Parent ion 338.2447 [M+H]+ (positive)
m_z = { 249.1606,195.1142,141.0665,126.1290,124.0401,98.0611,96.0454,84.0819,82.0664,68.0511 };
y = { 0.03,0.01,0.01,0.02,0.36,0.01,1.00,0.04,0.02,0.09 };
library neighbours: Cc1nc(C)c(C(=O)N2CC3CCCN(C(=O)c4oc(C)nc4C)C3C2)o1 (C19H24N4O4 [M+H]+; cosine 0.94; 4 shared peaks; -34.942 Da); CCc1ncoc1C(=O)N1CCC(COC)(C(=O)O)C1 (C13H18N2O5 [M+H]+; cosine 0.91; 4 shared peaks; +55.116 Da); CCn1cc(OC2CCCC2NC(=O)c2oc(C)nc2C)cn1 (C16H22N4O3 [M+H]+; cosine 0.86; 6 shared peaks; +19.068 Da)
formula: C18H31N3O3
smiles: C(C)C1CN(CC(C)(C)O)C(CC)CN1C(=O)c1oc(C)nc1C
instrument: Bruker timsTOF Pro 2
collision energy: 60 eV
ccs: 184.3
